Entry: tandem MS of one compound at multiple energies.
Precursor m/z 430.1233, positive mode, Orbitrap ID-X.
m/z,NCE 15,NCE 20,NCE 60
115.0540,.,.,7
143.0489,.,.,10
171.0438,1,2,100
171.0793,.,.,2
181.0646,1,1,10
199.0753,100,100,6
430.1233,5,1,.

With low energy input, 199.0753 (C13H11O2+) is the prominent product ion; with high energy input, 171.0438 (C11H7O2+) is.
Adduct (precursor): [M+H]+
Identify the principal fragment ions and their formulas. 199.0753 C13H11O2+, 171.0438 C11H7O2+, 143.0489 C10H7O+
Elemental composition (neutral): C21H20FN3O4S
Structure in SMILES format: CCOc1ccc2ccccc2c1C(=O)Nc1cc2c(cc1F)N(C)S(=O)(=O)N2C
